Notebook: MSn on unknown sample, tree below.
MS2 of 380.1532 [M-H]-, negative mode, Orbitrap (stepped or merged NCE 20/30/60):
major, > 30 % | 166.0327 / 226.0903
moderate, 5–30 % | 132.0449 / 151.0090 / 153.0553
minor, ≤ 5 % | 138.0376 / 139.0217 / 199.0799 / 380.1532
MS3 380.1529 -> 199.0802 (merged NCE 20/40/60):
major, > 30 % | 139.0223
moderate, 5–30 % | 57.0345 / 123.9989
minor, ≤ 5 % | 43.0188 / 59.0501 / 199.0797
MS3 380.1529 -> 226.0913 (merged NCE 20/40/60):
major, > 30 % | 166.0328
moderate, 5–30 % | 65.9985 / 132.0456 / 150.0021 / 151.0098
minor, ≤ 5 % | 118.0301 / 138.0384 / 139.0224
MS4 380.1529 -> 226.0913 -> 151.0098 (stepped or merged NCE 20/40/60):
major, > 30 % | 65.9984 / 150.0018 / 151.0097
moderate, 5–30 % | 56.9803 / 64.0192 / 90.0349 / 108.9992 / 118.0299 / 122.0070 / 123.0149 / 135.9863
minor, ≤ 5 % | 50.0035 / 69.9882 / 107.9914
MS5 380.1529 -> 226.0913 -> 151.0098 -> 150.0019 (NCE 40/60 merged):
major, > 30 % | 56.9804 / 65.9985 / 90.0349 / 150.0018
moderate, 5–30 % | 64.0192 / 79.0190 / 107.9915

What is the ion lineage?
C19H26NO5S- -(C9H11NO3)-> C10H15O2S-
C19H26NO5S- -(C8H10O3)-> C11H16NO2S-
What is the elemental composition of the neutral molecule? C19H27NO5S. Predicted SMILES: CCc1c(C)sc(NC(=O)C2CCCCC2C(=O)O)c1C(=O)OC(C)C. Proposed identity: 2-({[4-ethyl-3-(isopropoxycarbonyl)-5-methyl-2-thienyl]amino}carbonyl)cyclohexanecarboxylic acid.
